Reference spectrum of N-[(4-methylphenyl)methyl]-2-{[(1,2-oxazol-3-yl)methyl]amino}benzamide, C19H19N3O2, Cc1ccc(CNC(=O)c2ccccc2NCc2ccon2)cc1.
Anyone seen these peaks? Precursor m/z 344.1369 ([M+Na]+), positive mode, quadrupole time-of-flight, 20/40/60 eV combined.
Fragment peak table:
low, ≤ 5 %: [103.055 [C8H7+] / 105.033 [C7H5O+] / 253.134 [C16H17N2O+]]
mid, 5–30 %: [77.038 [C6H5+] / 79.054 [C6H7+] / 132.044 [C8H6NO+]]
high, > 30 %: [105.070 [C8H9+] / 275.117 [C16H16N2NaO+] / 344.137 [C19H19N3NaO2+]]
CCS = 174.9
